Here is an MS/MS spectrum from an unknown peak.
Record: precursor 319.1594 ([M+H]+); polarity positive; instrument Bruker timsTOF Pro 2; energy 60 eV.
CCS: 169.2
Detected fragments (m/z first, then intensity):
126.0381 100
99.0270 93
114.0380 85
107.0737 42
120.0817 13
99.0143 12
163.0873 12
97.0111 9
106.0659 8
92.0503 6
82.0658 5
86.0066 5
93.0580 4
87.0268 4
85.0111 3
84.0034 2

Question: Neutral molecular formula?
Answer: C16H22N4OS
Question: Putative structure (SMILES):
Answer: CCc1cnc(CN(C)C(=O)NCCc2ccc(C)nc2)s1
Question: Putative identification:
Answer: 3-[(5-ethyl-1,3-thiazol-2-yl)methyl]-3-methyl-1-[2-(6-methylpyridin-3-yl)ethyl]urea
